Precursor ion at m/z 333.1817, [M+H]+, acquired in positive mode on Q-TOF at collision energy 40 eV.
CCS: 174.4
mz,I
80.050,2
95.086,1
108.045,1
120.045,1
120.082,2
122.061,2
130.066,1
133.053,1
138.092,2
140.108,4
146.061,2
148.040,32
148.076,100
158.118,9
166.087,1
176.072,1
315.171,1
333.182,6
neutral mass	332.1736
precursor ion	C18H25N2O4+
fragments	158.118 C8H16NO2+; 148.076 C9H10NO+; 148.040 C8H6NO2+; 140.108 C8H14NO+
formula	C18H24N2O4
rdbe	8
groups	carboxylic acid, amide, pyridine, piperidine
smiles	O=C(O)CCC1CCN(C(=O)C2CCOC2c2ccncc2)CC1
name	rac-3-{1-[(2R,3R)-2-(pyridin-4-yl)oxolane-3-carbonyl]piperidin-4-yl}propanoic acid
